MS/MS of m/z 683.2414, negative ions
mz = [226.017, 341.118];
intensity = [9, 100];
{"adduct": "[2M-H]-", "formula": "C15H22N2O5S", "smiles": "COC1CCN(S(=O)(=O)NC(Cc2ccccc2)C(=O)O)CC1", "instrument": "Bruker timsTOF Pro 2", "collision_energy": "20 eV", "ccs": "247.0"}
